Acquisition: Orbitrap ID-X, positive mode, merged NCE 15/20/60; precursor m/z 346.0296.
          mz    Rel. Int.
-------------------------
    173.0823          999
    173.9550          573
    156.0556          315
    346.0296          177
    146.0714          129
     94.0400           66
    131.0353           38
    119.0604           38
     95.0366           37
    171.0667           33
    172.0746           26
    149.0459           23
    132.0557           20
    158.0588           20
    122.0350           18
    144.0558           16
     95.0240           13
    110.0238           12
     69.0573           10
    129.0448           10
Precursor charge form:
[M+H]+
Top-ranked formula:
C14H12BrN5O
What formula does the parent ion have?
C14H13BrN5O+
Total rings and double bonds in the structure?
11
Predicted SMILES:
c1(Br)cnccc1OC1CCN(c2nccnc2C#N)C1
